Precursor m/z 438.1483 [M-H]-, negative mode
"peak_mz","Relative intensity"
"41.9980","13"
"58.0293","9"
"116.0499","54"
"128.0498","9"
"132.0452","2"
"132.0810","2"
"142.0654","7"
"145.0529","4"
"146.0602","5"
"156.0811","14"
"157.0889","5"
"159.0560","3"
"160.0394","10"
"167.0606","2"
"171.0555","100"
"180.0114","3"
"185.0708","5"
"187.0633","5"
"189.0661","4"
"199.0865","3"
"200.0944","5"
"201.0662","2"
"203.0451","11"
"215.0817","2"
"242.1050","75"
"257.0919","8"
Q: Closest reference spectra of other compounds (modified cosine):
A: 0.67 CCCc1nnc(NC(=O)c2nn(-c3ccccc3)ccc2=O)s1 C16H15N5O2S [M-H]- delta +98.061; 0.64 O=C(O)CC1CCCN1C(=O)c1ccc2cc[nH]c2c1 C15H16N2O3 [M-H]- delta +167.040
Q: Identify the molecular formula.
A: C23H25N3O4S
Q: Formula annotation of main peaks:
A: 242.1050 C14H14N2O2-, 199.0865 C12H11N2O-, 185.0708 C11H9N2O-, 157.0889 C11H11N-, 116.0499 C8H6N-, 58.0293 C2H4NO-, 41.9980 CNO-
Q: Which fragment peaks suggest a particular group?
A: 41.9980 = cyanate
Q: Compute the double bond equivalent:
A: 13
Q: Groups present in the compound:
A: amide, aniline nitrogen, sulfonamide, benzene ring
Q: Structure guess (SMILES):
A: CCc1noc(NC(C)=O)c1-c1ccc(C)c(S(=O)(=O)N2CCCc3ccccc32)c1
Q: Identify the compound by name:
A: N-{3-ETHYL-4-[4-METHYL-3-(1,2,3,4-TETRAHYDROQUINOLINE-1-SULFONYL)PHENYL]-1,2-OXAZOL-5-YL}ACETAMIDE
Q: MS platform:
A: Orbitrap ID-X
Q: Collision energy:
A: NCE 60
